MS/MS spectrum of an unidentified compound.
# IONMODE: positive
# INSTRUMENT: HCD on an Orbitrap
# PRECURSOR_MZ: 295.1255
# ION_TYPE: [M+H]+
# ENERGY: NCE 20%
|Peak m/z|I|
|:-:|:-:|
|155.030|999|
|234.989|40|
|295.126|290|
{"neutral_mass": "294.1180", "precursor_ion": "C15H17F2N2O2+", "fragments": "155.030 C8H5F2O+", "formula": "C15H16F2N2O2", "groups": "amide, lactam, benzene ring, piperazine, aryl fluoride", "smiles": "Cc1cc(F)c(C(=O)N2CCN3C(=O)CCC3C2)cc1F"}
